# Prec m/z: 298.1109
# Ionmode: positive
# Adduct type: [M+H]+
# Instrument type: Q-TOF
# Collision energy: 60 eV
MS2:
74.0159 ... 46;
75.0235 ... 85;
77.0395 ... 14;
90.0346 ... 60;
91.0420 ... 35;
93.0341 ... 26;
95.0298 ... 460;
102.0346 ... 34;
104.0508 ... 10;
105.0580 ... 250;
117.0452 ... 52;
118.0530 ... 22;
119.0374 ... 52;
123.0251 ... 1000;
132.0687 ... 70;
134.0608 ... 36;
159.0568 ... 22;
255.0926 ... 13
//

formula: C15H12FN5O
smiles: Cn1nnnc1-c1cccc(NC(=O)c2ccccc2F)c1
